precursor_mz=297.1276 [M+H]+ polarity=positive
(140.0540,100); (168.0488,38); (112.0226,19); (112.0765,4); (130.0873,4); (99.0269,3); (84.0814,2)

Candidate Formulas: C22H16O (+0.7 ppm), C12H14F2N6O (+2.1 ppm), C14H20N2O3S (+2.9 ppm); 32 CHNOPSFCl formulas within 10 ppm
Formula: C14H20N2O3S
Groups: carboxylic acid; amide; piperidine; thiazole
Smiles: Cc1nc(CCCC(=O)N2CCC(C(=O)O)CC2)cs1
Instrument: Bruker timsTOF Pro 2
Collision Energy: 40 eV
Ccs: 169.7
